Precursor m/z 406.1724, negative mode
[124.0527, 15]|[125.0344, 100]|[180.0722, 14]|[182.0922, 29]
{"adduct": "[M+HCOO]-", "formula": "C17H23N5O4", "smiles": "CC1CN(C(=O)NCCc2ccnc(OC)c2)CC(c2nc(C)no2)O1", "instrument": "Bruker timsTOF Pro 2", "collision_energy": "40 eV", "ccs": "202.7"}
